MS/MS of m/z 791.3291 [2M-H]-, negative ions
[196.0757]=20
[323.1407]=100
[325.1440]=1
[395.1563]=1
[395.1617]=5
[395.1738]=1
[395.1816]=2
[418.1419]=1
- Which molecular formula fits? C22H24N2O5
- Translate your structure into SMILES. O=C(O)CCN(CC1CCCO1)C(=O)c1ccc(C(=O)Nc2ccccc2)cc1
- What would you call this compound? 3-{N-[(oxolan-2-yl)methyl]-1-[4-(phenylcarbamoyl)phenyl]formamido}propanoic acid
- Which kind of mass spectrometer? Bruker timsTOF Pro 2
- CE: 60 eV
- Collision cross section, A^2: 268.6
